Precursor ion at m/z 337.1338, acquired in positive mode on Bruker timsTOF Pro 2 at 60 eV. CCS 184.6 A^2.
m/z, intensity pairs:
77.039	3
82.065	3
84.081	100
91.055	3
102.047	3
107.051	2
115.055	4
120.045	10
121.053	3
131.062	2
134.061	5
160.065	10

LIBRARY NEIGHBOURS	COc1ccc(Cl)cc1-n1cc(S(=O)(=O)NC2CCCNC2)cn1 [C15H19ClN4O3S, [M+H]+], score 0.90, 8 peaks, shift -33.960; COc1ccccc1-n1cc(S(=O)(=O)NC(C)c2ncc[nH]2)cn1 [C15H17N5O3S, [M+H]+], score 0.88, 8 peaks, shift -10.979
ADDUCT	[M+H]+
FORMULA	C15H20N4O3S
PRECURSOR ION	C15H21N4O3S+
FRAGMENTS	160.065 C9H8N2O+; 84.081 C5H10N+; 82.065 C5H8N+
DIAGNOSTIC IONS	84.081 = tetrahydropyridinium (piperidine type); 77.039 = phenyl
SMILES	COc1ccccc1-n1cc(S(=O)(=O)NC2CCCNC2)cn1
